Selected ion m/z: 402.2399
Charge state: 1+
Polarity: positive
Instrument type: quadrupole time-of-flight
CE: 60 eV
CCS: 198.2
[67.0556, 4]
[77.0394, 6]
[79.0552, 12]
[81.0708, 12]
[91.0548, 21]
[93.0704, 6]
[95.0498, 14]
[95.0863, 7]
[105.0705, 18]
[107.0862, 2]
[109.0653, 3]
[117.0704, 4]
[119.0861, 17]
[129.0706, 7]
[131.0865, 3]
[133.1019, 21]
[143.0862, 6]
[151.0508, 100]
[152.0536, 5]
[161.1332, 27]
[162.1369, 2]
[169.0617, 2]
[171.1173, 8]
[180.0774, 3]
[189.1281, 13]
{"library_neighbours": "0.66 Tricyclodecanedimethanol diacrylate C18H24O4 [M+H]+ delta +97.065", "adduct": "[M+H]+", "formula": "C22H31N3O4", "fragments": "189.1281 C13H17O+; 161.1332 C12H17+; 151.0508 C7H7N2O2+; 133.1019 C10H13+; 119.0861 C9H11+; 105.0705 C8H9+; 95.0498 C6H7O+; 79.0552 C6H7+", "smiles": "CCOC(=O)C(CNC(=O)c1c(C)c(C)n[nH]c1=O)C1C2CC3CC(C2)CC1C3"}
